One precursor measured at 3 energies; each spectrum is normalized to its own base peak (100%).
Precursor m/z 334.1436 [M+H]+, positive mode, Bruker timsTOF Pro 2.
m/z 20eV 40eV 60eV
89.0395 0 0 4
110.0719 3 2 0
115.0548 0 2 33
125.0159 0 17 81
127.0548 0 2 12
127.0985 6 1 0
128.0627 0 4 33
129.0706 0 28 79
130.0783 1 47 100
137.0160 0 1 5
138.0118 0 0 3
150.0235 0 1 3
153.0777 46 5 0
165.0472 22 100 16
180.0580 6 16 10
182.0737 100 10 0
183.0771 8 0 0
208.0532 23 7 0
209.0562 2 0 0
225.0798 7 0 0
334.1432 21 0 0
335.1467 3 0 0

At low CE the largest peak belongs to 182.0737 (C10H13ClN+); by high CE, 130.0783 (C10H10+) is largest.
Can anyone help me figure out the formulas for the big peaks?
208.0532 C11H11ClNO+, 182.0737 C10H13ClN+, 180.0580 C10H11ClN+, 165.0472 C10H10Cl+, 153.0777 C6H9N4O+, 130.0783 C10H10+, 129.0706 C10H9+, 128.0627 C10H8+
Molecular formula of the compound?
C16H20ClN5O
Structure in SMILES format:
CCn1cc(CNC(=O)N2CCCC2c2ccccc2Cl)nn1
